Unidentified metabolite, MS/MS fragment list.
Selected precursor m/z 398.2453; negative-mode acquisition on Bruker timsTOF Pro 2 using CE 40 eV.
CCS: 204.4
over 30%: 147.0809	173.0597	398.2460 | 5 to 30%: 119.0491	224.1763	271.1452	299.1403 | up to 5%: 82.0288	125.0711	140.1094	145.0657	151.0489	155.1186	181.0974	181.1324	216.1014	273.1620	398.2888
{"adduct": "[M-H]-", "neutral_mass": "399.2522", "precursor_ion": "C23H32N3O3-", "fragments": "299.1403 C17H19N2O3-, 224.1763 C12H22N3O-, 173.0597 C11H9O2-, 147.0809 C10H11O-, 119.0491 C8H7O-", "formula": "C23H33N3O3", "smiles": "C1CCCC(NC(=O)CN2CCN(C(=O)C3CCCc4c(O)cccc43)CC2)C1", "name": "N-cyclohexyl-2-[4-(5-hydroxy-1,2,3,4-tetrahydronaphthalene-1-carbonyl)piperazin-1-yl]acetamide"}
